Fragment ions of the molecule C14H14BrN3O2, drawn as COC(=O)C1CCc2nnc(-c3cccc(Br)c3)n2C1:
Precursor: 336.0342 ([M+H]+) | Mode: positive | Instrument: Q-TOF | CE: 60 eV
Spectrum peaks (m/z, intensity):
78.034 <0.14> / 104.050 <0.13> / 154.949 <0.18> C6H4Br+ / 168.082 <0.12> / 181.961 <1.00> / 196.087 <0.30> C12H10N3+ / 197.095 <0.26> / 198.102 <0.09> C12H12N3+ / 236.990 <0.11> / 260.990 <0.10> / 273.998 <0.11> C12H9BrN3+ / 276.013 <0.40> C12H11BrN3+
Ion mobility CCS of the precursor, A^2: 167.9
